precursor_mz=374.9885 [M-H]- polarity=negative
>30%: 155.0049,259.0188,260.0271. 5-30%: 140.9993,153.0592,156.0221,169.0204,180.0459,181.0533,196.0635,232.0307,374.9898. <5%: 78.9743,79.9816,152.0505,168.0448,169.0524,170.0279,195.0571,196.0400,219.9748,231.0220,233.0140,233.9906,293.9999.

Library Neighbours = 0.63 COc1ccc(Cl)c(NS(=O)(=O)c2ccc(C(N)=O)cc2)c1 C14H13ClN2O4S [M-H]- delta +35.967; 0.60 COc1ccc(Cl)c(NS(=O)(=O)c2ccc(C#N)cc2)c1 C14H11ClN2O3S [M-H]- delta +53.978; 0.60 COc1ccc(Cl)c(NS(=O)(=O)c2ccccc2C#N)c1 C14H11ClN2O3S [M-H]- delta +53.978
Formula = C13H13ClN2O5S2
Fragments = 293.9999 C13H9ClNO3S-, 219.9748 C6H6NO4S2-, 170.0279 C7H8NO2S-, 156.0221 C7H7ClNO-, 78.9743 HNO2S-
Groups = methoxy, aniline nitrogen, sulfonamide, benzene ring, aryl chloride
Smiles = COc1ccc(Cl)c(NS(=O)(=O)c2cccc(S(N)(=O)=O)c2)c1
Name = N1-(2-chloro-5-methoxyphenyl)benzene-1,3-disulfonamide
Instrument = Bruker timsTOF Pro 2
Collision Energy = 40 eV
Ccs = 173.1
